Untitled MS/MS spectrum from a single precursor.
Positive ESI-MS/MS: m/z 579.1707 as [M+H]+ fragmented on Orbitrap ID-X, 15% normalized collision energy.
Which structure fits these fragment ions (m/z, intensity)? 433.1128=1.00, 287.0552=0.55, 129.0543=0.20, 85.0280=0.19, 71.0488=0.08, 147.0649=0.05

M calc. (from [M+H]+): 579.1707 - 1.0073 = 578.1634 Da
Only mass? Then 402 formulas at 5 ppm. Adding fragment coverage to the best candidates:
C20H31Cl2F3N6O6 0.0 ppm, 100%
C22H35N4O8PS2 +0.1 ppm, 100%
C21H23FN10O9 +0.1 ppm, 100%
C27H30O14 -0.2 ppm, 100%
C23H26F4N4O9 -0.3 ppm, 100%
Fragment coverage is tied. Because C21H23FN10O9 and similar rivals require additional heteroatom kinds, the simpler C27H30O14 is chosen (-0.2 ppm; RDBE 13).
Assign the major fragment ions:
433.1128 C21H21O10+, loss of an anhydro-deoxyhexose (C6H10O4)
287.0552 C15H11O6+, loss of C12H20O8
147.0649 C6H11O4+, loss of C21H20O10
129.0543 C6H9O3+, loss of C21H22O11
85.0280 C4H5O2+, loss of C23H26O12
71.0488 C4H7O+, loss of C23H24O13
npclassifier: Shikimates and Phenylpropanoids > Flavonoids > Flavonols
In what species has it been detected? Arabidopsis thaliana, Chenopodiastrum murale, Justicia spicigera, among others
The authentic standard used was Kaempferitrin, C27H30O14, SMILES CC1OC(Oc2cc(O)c3c(=O)c(OC4OC(C)C(O)C(O)C4O)c(-c4ccc(O)cc4)oc3c2)C(O)C(O)C1O.
